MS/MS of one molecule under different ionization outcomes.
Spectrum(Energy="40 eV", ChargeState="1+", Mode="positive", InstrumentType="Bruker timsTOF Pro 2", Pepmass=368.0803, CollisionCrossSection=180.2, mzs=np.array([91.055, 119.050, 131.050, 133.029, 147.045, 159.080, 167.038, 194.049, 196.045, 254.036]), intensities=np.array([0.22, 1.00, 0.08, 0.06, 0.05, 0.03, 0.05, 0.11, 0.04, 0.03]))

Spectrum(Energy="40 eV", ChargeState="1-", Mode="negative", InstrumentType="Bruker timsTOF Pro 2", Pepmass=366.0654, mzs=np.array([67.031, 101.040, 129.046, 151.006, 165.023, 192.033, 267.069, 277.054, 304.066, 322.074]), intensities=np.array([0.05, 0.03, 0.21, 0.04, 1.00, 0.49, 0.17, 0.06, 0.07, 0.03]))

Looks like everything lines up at 367.0730 from 368.0803 as [M+H]+, 367.0727 from 366.0654 as [M-H]- neutral.
formula	C19H14ClN3O3
fragments	from the [M-H]- precursor, 322.074 C18H13ClN3O-; 304.066 C18H11ClN3-; 192.033 C9H7ClN3-; 101.040 C8H5-; 67.031 C3H3N2-
smiles	O=C1OC(C(=O)Nc2cc(Cl)ccc2-n2cccn2)Cc2ccccc21
name	N-[5-chloro-2-(1H-pyrazol-1-yl)phenyl]-1-oxo-3,4-dihydro-1H-2-benzopyran-3-carboxamide
